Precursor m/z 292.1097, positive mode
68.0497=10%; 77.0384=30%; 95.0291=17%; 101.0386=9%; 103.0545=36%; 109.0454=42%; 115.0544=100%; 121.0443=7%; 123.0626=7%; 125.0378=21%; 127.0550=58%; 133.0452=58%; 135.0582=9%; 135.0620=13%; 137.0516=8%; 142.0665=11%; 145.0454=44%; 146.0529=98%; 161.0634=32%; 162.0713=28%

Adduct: [M+H]+
Neutral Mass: 291.1019
Formula: C14H14FN3O3
Fragments: 146.0529 C10H7F+, 133.0452 C9H6F+, 115.0544 C9H7+
Smiles: Cc1nc(C(=O)N2CC(O)CC2c2ccc(F)cc2)no1
Instrument: Bruker timsTOF Pro 2
Collision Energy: 60 eV
Ccs: 162.2
